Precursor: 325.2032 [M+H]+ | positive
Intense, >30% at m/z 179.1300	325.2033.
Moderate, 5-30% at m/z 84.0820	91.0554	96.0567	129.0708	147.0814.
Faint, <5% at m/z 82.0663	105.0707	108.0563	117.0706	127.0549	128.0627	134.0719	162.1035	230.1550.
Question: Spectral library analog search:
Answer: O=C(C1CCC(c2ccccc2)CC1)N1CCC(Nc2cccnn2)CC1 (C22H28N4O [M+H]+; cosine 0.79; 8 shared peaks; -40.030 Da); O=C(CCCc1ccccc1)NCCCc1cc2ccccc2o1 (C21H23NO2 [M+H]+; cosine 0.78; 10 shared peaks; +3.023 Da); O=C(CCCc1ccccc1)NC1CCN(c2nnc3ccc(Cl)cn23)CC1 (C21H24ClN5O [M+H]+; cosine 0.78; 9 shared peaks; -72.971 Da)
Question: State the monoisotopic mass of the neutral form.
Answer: 324.1950
Question: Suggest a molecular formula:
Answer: C19H24N4O
Question: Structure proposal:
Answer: c1(CCCC(=O)N2CCC(Nc3cccnn3)CC2)ccccc1
Question: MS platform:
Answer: Bruker timsTOF Pro 2
Question: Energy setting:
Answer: stepped 20/40/60 eV
Question: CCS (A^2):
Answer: 174.3
